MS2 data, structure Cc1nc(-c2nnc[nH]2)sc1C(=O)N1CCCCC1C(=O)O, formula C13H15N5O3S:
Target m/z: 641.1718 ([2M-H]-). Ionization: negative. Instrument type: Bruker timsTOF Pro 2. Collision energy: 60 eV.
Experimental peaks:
**large, > 30 %** 93.0217, 165.0236 [C6H5N4S-], 276.0923 [C12H14N5OS-]
**medium, 5–30 %** 127.0089
Ion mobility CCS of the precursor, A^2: 231.4
